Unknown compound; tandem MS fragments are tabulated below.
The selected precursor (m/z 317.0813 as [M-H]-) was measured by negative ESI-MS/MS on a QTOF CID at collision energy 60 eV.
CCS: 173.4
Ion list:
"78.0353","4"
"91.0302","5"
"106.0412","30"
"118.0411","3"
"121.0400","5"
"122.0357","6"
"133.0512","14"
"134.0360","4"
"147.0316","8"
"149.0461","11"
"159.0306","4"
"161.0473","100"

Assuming [M-H]-, what neutral mass results? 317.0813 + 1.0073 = 318.0886 Da.
My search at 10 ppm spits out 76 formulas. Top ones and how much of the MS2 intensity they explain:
C12H18N2O6S +0.1 ppm, 100%
C15H15ClN4O2 +0.7 ppm, 100%
C10H12F2N6O4 -0.7 ppm, 100%
C11H8F2N10 -4.9 ppm, 100%
The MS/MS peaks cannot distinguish C15H15ClN4O2 from C11H8F2N10. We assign C15H15ClN4O2 (+0.7 ppm error, RDBE 10).
Product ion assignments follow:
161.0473 C7H5N4O-, loss of C8H9ClO
149.0461 C6H5N4O-, loss of C9H9ClO
147.0316 C6H3N4O-, loss of C9H11ClO
133.0512 C6H5N4-, loss of C9H9ClO2
106.0412 C5H4N3-, loss of C10H10ClNO2
Annotated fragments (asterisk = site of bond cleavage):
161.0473 *CNc1ncnc2onc(C)c12
149.0461 *Nc1ncnc2onc(C)c12
147.0316 *Nc1ncnc2onc(C)c12
Solution: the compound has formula C15H15ClN4O2 and SMILES COC(CNc1ncnc2onc(C)c12)c1ccc(Cl)cc1.
